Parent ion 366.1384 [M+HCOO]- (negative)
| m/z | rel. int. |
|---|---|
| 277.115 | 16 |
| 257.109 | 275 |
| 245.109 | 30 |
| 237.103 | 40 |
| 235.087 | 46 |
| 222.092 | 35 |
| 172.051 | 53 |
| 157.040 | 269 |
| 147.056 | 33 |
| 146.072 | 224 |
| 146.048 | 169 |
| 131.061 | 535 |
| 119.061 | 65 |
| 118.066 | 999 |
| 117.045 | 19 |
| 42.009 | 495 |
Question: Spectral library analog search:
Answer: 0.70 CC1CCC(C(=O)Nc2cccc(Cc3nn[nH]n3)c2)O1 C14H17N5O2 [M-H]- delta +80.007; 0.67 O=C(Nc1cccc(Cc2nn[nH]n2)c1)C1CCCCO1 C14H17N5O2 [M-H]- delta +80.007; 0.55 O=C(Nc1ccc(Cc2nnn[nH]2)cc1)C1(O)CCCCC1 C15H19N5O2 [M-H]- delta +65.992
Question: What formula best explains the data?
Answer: C15H17F2N5O
Question: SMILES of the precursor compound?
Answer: O=C(Nc1cccc(Cc2nn[nH]n2)c1)C1CCCC(F)(F)C1
Question: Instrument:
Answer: Orbitrap ID-X
Question: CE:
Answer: NCE 60%
